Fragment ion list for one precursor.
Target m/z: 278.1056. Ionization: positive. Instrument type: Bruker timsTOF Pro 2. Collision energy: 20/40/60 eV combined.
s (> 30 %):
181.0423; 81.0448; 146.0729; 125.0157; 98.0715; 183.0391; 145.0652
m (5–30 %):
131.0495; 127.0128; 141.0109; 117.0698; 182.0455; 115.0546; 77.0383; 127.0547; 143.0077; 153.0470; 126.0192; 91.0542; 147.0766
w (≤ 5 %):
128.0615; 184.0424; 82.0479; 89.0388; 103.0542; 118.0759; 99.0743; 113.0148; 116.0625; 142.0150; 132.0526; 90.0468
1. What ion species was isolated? [M+H]+
2. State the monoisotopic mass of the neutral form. 277.0982
3. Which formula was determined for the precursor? C14H17ClN3O+
4. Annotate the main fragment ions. 181.0423 C10H10ClO+; 125.0157 C7H6Cl+; 81.0448 C4H5N2+
5. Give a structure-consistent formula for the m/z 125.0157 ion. C7H6Cl+
6. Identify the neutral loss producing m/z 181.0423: C4H7N3
7. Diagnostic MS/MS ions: 125.0157 = chlorobenzyl; 77.0383 = phenyl
8. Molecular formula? C14H16ClN3O
9. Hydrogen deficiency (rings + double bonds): 8
10. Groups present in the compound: secondary amine; benzene ring; imidazole; aryl chloride
11. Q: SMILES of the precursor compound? Clc1ccc2c(c1)OCCCC2NCc1ncc[nH]1
12. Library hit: 8-chloro-N-[(1H-imidazol-2-yl)methyl]-2,3,4,5-tetrahydro-1-benzoxepin-5-amine
